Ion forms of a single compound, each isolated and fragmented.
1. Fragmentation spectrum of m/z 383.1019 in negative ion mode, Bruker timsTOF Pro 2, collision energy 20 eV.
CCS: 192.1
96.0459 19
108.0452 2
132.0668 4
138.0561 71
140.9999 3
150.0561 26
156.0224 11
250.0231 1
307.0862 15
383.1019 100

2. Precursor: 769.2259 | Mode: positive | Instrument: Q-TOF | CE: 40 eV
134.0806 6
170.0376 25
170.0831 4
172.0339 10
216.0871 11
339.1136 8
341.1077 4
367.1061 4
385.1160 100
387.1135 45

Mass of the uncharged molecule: 384.1092 from 383.1019 as [M-H]-; 384.1093 from 769.2259 as [2M+H]+.
Formula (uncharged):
C17H21ClN2O6
Write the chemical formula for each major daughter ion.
from the [2M+H]+ precursor, 385.1160 C17H22ClN2O6+, 367.1061 C17H20ClN2O5+, 216.0871 C9H14NO5+, 170.0376 C8H9ClNO+, 134.0806 C5H12NO3+
Please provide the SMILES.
COCC(C)(NC(=O)C1CC(=O)N(c2cc(Cl)ccc2OC)C1)C(=O)O
